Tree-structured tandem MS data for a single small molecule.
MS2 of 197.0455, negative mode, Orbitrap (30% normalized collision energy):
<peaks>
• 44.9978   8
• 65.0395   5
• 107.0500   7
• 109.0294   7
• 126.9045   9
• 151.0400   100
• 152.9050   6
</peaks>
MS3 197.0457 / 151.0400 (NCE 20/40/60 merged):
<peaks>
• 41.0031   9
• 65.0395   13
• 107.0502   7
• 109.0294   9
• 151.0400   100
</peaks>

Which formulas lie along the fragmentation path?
C9H9O5-, minus CH2O2 gives C8H7O3-
Question: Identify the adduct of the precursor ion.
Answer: [M+HCOO]-
Question: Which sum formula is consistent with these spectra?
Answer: C8H8O3
Question: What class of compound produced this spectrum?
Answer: Organic oxygen compounds > Organooxygen compounds > Carbonyl compounds
Question: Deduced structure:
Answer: CC(=O)c1cc(O)cc(O)c1
Question: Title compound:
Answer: 3',5'-Dihydroxyacetophenone
